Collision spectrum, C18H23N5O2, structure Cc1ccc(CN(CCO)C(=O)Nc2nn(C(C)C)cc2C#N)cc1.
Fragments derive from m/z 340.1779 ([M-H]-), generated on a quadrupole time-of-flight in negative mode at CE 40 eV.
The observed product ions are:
abundant, over 30%: m/z 106.0291 133.0162
less abundant, 5 to 30%: m/z 149.0819
low abundance, up to 5%: m/z 146.1001 175.0648
Ion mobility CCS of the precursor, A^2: 194.7
